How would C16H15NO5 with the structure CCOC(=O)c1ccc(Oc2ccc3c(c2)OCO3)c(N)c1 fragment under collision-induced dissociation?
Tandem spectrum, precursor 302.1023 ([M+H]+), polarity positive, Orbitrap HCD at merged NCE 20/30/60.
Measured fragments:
large (>30%): 124.039 [C6H6NO2+] 180.066 [C9H10NO3+]
medium (5-30%): 81.033 [C5H5O+] 96.044 107.013 [C6H3O2+] 108.044 [C6H6NO+] 137.023 [C7H5O3+] 152.034 [C7H6NO3+] 152.071 [C8H10NO2+] 302.101 [C16H16NO5+]
small (<5%): 53.038 80.049 [C5H6N+] 109.028 [C6H5O2+]
